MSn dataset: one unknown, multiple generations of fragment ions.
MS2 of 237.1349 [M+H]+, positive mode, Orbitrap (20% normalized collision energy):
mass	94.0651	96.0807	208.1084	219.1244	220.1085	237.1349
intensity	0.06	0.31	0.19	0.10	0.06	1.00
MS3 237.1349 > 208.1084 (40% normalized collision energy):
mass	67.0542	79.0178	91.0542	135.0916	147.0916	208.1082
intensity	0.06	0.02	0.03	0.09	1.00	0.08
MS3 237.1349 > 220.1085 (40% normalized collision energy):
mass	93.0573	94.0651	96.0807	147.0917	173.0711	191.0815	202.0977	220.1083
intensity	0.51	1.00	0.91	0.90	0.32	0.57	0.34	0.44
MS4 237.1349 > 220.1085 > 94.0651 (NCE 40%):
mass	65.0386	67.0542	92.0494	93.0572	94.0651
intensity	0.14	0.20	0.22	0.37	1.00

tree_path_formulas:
C11H17N4O2+ -(CH3N)-> C10H14N3O2+
C11H17N4O2+ -(H3N)-> C11H14N3O2+ -(C5H6N2O2)-> C6H8N+
1. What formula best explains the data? C11H16N4O2
2. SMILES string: NC(=O)c1cc2n(n1)CC1(CCNCC1)OC2
